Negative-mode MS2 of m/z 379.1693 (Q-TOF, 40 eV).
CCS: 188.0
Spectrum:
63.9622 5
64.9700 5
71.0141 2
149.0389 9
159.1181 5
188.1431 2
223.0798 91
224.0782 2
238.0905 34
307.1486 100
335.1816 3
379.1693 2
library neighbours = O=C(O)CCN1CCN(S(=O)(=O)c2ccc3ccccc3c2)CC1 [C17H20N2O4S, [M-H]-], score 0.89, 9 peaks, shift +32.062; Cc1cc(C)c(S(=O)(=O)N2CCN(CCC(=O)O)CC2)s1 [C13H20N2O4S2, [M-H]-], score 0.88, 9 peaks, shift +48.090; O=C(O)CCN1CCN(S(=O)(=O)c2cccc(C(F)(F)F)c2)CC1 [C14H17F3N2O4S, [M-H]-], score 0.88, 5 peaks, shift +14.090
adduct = [M-H]-
candidate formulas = C19H28N2O4S (-1.1 ppm), C20H29FN2S2 (+2.5 ppm), C22H24N2O4 (+7.8 ppm), C12H28F3N4O4P (-9.1 ppm); 82 CHNOPSFCl formulas within 10 ppm
formula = C19H28N2O4S
groups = carboxylic acid; tertiary amine; sulfonamide; benzene ring; piperazine
name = 3-[4-(4-cyclohexylbenzenesulfonyl)piperazin-1-yl]propanoic acid
smiles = O=C(O)CCN1CCN(S(=O)(=O)c2ccc(C3CCCCC3)cc2)CC1
